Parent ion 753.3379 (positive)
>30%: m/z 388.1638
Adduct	[2M+Na]+
Formula	C21H23N3O3
Fragments	388.1638 C21H23N3NaO3+
Instrument	Bruker timsTOF Pro 2
Collision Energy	40 eV
Ccs	268.7
